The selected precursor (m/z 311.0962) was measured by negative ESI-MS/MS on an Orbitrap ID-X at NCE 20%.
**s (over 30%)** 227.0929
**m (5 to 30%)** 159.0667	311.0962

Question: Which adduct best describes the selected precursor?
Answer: [M-H]-
Question: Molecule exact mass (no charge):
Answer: 312.1045
Question: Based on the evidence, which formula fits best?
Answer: C16H16N4OS
Question: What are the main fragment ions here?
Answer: 227.0929 C12H11N4O-, 159.0667 C8H7N4-
Question: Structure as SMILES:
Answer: OC(CNc1ncnc2ncccc12)(c1cccs1)C1CC1
